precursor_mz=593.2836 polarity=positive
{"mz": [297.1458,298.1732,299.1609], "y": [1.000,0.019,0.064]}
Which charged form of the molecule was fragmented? [2M+H]+
What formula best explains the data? C15H16N6O
MS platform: Bruker timsTOF Pro 2
CE: 20 eV
CCS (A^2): 284.0
